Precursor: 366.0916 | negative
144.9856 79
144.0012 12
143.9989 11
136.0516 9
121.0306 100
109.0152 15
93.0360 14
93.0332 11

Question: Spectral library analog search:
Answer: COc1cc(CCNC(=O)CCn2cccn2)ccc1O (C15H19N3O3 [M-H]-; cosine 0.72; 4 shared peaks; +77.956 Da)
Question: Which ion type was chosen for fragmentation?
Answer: [M-H]-
Question: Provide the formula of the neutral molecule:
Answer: C18H19ClFNO4
Question: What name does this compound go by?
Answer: 2-(3-chloro-4-fluorophenoxy)-N-[2-(3,4-dimethoxyphenyl)ethyl]acetamide
Question: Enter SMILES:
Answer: COc1ccc(CCNC(=O)COc2ccc(F)c(Cl)c2)cc1OC
Question: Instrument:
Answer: Bruker timsTOF Pro 2
Question: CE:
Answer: 60 eV
Question: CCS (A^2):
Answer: 179.3
